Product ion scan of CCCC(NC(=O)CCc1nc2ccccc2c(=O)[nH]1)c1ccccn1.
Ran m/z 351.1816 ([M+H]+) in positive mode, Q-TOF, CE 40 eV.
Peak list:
0-5%: 151.124 [C9H15N2+] 132.045 [C8H6NO+] 130.066 [C9H8N+] 119.073 [C8H9N+] 92.050 [C6H6N+]. 5-30%: 93.057 [C6H7N+]. 30-100%: 201.067 [C11H9N2O2+] 173.072 [C10H9N2O+] 134.097 [C9H12N+].
CCS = 184.1
